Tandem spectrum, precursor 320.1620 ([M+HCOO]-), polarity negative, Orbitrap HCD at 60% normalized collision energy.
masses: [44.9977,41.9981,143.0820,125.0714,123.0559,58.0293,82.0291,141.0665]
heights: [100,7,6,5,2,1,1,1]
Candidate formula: C15H21N3O2. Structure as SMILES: O=C(CC1CNCC1O)NCc1cncc2c1CCC2.
